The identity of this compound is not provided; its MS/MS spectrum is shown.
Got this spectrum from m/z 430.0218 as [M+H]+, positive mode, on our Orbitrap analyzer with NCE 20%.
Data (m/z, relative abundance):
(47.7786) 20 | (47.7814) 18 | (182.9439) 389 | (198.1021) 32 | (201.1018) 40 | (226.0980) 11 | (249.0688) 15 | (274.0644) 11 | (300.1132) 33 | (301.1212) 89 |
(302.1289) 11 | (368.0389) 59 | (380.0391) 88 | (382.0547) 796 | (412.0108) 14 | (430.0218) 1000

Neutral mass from [M+H]+: 430.0218 - 1.0073 = 429.0145 Da.
Elemental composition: C19H16BrN3O2S, -0.3 ppm, RDBE 13.
Peak-by-peak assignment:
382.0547 C19H17BrN3O+, loss of OS
380.0391 C19H15BrN3O+, loss of H2OS
368.0389 C18H15BrN3O+, loss of CH2OS
301.1212 C19H15N3O+, loss of BrH2OS
300.1132 C19H14N3O+, loss of BrH3OS
198.1021 C12H12N3+, loss of C7H5BrO2S
182.9439 C7H4BrO+, loss of C12H13N3OS
Likely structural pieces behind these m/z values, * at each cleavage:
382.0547 *Cc1nn(-c2ccc(C)cc2)c(NC(=O)c2ccccc2Br)c1C*
380.0391 *Cc1nn(-c2ccc(C)cc2)c(NC(=O)c2ccccc2Br)c1C*
182.9439 *C(=O)c1ccccc1Br
Structure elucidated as Cc1ccc(-n2nc3c(c2NC(=O)c2ccccc2Br)C[S+]([O-])C3)cc1; its formula is C19H16BrN3O2S.
